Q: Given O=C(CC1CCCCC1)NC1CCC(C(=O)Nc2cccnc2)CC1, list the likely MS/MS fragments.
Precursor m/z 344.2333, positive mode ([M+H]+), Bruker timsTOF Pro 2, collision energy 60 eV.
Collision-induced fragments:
tall [over 30%] at m/z 126.0919 121.0403 95.0610 78.0348.
medium [5 to 30%] at m/z 203.1187 149.0715 97.1022 83.0865 81.0709 79.0552.
short [up to 5%] at m/z 202.1350 185.1086 175.1240 142.1232 109.0654 108.0818 105.0451 96.0450 93.0453 68.0509.
